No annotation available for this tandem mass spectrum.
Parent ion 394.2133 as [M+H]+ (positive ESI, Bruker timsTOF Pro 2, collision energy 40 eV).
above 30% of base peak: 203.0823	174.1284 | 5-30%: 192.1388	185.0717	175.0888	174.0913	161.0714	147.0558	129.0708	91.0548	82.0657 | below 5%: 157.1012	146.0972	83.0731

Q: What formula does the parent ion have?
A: C23H28N3O3+
Q: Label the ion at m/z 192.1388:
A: C12H18NO+
Q: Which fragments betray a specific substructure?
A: 91.0548 = benzyl/tropylium
Q: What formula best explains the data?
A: C23H27N3O3
Q: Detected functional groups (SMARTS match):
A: amide; alcohol; benzene ring; piperidine; imidazole
Q: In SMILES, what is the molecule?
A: C1CN(C(=O)CCCc2ccc3[nH]c(=O)[nH]c3c2)CC(CO)(c2ccccc2)C1
